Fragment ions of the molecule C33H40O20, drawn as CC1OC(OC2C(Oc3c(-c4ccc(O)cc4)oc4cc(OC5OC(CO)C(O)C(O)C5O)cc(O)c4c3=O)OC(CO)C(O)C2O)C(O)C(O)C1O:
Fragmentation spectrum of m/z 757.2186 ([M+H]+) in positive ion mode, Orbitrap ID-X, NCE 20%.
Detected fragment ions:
peakList = {71.0490: (4, "C4H7O+"), 85.0283: (10, "C4H5O2+"), 129.0544: (8, "C6H9O3+"), 145.0493: (2, "C6H9O4+"), 147.0652: (3, "C6H11O4+"), 287.0555: (100, "C15H11O6+"), 449.1080: (80, "C21H21O11+")}
